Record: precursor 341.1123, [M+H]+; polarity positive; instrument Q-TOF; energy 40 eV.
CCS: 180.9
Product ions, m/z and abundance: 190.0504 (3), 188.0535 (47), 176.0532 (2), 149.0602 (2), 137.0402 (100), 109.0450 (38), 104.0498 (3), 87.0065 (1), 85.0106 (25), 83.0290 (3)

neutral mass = 340.1046
precursor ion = C19H18FN2OS+
fragments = 137.0402 C8H6FO+, 109.0450 C7H6F+, 104.0498 C7H6N+
diagnostic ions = 109.0450 = fluorobenzyl
formula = C19H17FN2OS
rdbe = 12
groups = amide; benzene ring; thiazole; aryl fluoride
name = 3-fluoro-5-methyl-N-[2-(2-phenyl-1,3-thiazol-4-yl)ethyl]benzamide
smiles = Cc1cc(F)cc(C(=O)NCCc2csc(-c3ccccc3)n2)c1
